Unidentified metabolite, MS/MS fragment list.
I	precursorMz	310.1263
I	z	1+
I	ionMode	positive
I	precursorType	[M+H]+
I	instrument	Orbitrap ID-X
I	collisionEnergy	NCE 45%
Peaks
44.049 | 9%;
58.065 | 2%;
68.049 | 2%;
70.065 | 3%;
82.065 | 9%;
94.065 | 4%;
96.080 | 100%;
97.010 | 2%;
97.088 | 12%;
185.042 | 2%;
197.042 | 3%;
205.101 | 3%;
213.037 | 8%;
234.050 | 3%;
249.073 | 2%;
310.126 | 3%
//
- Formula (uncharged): C19H19NOS
- Annotated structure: CN1CCC(=C2c3ccccc3CC(=O)c3sccc32)CC1
- Structure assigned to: ketotifen
